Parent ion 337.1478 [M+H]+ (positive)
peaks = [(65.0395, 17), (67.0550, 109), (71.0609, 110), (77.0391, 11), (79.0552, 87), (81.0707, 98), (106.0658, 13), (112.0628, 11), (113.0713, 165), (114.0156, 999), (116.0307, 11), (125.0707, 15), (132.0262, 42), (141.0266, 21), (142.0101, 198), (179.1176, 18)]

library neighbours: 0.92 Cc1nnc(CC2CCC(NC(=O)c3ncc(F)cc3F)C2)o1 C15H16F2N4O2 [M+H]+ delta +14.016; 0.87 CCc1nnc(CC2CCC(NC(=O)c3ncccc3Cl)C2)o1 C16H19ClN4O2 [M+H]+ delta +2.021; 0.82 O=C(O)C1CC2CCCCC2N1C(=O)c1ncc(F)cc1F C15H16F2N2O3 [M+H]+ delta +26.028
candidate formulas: C20H26Cl2 (-1.9 ppm), C16H18F2N4O2 (+2.2 ppm), C10H20N6O7 (+3.5 ppm), C19H17FN4O (+5.6 ppm), C9H15F3N10O (+6.8 ppm); 55 CHNOPSFCl formulas within 10 ppm
formula: C16H18F2N4O2
fragments: 142.0101 C6H2F2NO+; 114.0156 C5H2F2N+; 113.0713 C5H9N2O+
smiles: CCc1nnc(CC2CCC(NC(=O)c3ncc(F)cc3F)C2)o1
instrument: Bruker timsTOF Pro 2
collision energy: 60 eV
ccs: 175.5
